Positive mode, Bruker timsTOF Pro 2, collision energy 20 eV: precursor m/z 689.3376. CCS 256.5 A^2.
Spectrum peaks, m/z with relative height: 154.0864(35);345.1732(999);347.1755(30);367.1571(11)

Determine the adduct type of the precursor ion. [2M+H]+. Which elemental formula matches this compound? C18H21FN4O2. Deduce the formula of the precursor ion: C36H43F2N8O4+. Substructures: amide; lactam; benzene ring; pyrazole; aryl fluoride. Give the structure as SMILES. CCC(C(=O)Nc1ccc(-n2cc(C)cn2)c(F)c1)N1CCCC1=O.
